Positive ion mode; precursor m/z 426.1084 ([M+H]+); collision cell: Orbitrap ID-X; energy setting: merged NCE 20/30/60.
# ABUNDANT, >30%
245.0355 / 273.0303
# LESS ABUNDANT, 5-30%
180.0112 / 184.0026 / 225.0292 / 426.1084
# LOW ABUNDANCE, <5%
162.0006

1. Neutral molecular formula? C19H18F3N3O3S
2. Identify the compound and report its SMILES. COc1ccc(OC)c(NC(=O)CN(C)c2nc3c(C(F)(F)F)cccc3s2)c1
